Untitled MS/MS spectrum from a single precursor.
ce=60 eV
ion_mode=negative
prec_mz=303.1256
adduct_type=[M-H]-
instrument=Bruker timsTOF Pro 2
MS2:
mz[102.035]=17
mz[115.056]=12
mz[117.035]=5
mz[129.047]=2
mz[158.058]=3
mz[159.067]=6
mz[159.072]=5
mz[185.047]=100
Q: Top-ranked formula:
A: C18H16N4O
Q: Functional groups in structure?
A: amide; benzene ring; pyridine; pyrazole
Q: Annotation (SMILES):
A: O=C(Nc1cc(-c2ccncc2)n[nH]1)C1(c2ccccc2)CC1
